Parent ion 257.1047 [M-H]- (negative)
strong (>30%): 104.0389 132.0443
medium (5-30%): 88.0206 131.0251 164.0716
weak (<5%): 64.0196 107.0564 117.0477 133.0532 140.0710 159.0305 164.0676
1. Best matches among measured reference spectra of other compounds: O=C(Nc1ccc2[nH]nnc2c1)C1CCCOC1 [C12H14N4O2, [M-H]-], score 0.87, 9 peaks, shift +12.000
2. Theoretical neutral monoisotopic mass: 258.1117
3. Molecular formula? C13H14N4O2
4. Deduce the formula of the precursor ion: C13H13N4O2-
5. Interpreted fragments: 159.0305 C7H3N4O-, 140.0710 C7H10NO2-, 64.0196 C4H2N-
6. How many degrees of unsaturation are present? 9
7. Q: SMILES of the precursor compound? O=C(Nc1ccc2[nH]nnc2c1)C1CC2CCC1O2
8. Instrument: Bruker timsTOF Pro 2
9. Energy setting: 60 eV
10. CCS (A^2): 161.7
